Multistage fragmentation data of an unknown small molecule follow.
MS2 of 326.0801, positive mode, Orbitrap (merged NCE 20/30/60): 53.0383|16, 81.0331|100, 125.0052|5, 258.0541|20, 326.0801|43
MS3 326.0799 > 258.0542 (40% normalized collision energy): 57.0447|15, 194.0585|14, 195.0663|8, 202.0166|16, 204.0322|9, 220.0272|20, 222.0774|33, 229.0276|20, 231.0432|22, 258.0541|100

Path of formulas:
C16H13ClN5O+ -(C4H4O)-> C12H9ClN5+
- Which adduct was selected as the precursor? [M+H]+
- What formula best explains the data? C16H12ClN5O
- Elucidated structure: Clc1ccccc1-n1ncc2c(NCc3ccco3)ncnc21
